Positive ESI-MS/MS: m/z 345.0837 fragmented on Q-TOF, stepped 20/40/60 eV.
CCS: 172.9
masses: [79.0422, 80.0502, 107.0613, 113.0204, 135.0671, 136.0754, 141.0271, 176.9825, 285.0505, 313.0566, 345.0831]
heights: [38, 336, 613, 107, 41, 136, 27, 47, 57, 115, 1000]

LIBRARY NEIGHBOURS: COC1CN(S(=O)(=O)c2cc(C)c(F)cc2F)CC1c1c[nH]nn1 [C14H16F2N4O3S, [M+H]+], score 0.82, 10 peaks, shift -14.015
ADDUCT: [M+H]+
FORMULA: C13H14F2N4O3S
FRAGMENTS: 313.0566 C12H11F2N4O2S+; 176.9825 C6H3F2O2S+; 113.0204 C6H3F2+
SMILES: COC1CN(S(=O)(=O)c2cccc(F)c2F)CC1c1c[nH]nn1
